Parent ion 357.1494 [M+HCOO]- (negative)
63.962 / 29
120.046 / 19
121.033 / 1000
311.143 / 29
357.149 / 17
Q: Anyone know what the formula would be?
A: C15H24N2O3S
Q: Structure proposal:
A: CCC(Nc1ccc(CS(=O)(=O)C(C)(C)C)cc1)C(N)=O
Q: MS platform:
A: Bruker timsTOF Pro 2
Q: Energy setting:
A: 20/40/60 eV combined
Q: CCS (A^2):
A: 187.8
